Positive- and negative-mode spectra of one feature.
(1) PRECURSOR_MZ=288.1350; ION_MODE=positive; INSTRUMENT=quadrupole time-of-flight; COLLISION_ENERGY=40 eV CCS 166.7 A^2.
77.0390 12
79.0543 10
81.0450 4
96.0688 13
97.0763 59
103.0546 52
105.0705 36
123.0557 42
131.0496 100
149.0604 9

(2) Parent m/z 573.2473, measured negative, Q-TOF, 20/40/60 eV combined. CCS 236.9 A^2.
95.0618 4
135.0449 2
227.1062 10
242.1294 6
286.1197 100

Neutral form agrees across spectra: 287.1277 from 288.1350 as [M+H]+; 287.1273 from 573.2473 as [2M-H]-.
FORMULA: C15H17N3O3
FRAGMENTS: from the [2M-H]- precursor, 286.1197 C15H16N3O3-; 242.1294 C14H16N3O-; 95.0618 C5H7N2-
SMILES: Cc1cc(C(=O)NCCc2ccc(C(=O)O)cc2)n(C)n1
